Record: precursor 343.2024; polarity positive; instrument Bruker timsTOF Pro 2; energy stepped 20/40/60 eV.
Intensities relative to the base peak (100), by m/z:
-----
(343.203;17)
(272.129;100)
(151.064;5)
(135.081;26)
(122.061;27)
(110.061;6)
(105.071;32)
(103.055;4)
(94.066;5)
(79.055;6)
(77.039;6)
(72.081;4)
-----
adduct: [M+H]+
neutral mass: 342.1943
precursor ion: C20H27N2O3+
fragments: 272.129 C16H18NO3+; 135.081 C9H11O+; 122.061 C7H8NO+; 110.061 C6H8NO+; 105.071 C8H9+; 94.066 C6H8N+; 79.055 C6H7+; 77.039 C6H5+
neutral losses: C4H9N (pyrrolidine) to 272.129
diagnostic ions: 77.039 = phenyl
formula: C20H26N2O3
rdbe: 9
smiles: Cc1cccc(OCC(=O)NCC(c2ccco2)N2CCCC2)c1C
